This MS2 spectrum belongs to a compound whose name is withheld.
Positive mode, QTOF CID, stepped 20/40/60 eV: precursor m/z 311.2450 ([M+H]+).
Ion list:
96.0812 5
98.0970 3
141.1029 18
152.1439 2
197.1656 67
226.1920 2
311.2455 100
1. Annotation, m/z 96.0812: C6H10N+
2. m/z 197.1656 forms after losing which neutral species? C5H10N2O
3. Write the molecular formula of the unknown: C16H30N4O2
4. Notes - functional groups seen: lactam; tertiary amine; urea; piperidine
5. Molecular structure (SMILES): CCN1CN(C(=O)NCC2CCCN(CC(C)C)C2)CC1=O
